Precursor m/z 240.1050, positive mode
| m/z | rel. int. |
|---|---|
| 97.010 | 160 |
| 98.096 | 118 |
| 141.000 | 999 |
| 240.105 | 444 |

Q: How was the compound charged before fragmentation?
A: [M+H]+
Q: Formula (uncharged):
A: C12H17NO2S
Q: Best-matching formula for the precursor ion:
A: C12H18NO2S+
Q: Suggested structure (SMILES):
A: CC1CCCCN1Cc1ccc(C(=O)O)s1
Q: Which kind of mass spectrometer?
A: Orbitrap ID-X
Q: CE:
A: NCE 20%
